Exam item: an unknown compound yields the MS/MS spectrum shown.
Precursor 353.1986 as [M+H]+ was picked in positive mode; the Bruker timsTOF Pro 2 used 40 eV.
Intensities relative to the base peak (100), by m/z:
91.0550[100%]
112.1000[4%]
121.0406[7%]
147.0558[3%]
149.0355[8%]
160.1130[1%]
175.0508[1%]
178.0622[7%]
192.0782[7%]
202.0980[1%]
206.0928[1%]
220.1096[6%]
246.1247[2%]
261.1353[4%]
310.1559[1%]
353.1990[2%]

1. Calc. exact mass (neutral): 352.1899
2. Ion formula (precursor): C20H25N4O2+
3. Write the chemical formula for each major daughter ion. 192.0782 C9H10N3O2+, 149.0355 C7H5N2O2+, 91.0550 C7H7+
4. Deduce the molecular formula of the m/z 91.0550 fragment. C7H7+
5. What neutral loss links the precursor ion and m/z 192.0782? C11H15N
6. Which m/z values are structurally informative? 91.0550 = benzyl/tropylium
7. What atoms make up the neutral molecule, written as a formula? C20H24N4O2
8. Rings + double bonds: 11
9. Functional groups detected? amide, tertiary amine, benzene ring, pyridine
10. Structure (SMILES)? c1(C(=O)N2CCN(Cc3ccccc3)CC(C)C2)cccc(C(N)=O)n1
